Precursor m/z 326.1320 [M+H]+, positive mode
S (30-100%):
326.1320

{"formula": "C18H19N3OS", "instrument": "Orbitrap ID-X", "collision_energy": "NCE 20"}
